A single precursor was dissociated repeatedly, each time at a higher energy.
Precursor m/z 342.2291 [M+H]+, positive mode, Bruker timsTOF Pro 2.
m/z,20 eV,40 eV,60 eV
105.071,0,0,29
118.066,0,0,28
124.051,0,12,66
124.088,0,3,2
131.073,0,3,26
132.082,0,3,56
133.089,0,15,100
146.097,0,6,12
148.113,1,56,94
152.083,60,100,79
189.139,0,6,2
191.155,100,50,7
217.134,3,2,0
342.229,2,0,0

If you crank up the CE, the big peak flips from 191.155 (C12H19N2+) to 133.089 (C9H11N+).
{"formula": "C19H27N5O", "smiles": "CCc1nn(C)cc1NC(=O)N1CCN(c2cc(C)ccc2C)CC1"}
